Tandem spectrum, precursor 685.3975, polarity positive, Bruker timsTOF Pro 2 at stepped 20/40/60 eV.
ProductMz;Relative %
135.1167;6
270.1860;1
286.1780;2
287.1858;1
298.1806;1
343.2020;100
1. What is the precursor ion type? [2M+H]+
2. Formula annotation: C20H26N2O3
3. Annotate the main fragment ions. 343.2020 C20H27N2O3+; 135.1167 C10H15+
4. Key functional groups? amide, benzene ring
5. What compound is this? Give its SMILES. Cc1cc(OCC(N)=O)ccc1NC(=O)C12CC3CC(CC(C3)C1)C2
